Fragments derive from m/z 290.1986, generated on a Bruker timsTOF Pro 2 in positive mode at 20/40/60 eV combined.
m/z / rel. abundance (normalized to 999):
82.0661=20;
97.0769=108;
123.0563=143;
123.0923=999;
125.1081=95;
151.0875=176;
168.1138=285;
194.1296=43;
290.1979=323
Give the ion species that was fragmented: [M+H]+
What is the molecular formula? C15H23N5O
Please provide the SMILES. CCn1nc(C)c(C(=O)NC(C)c2cnn(C)c2C)c1C
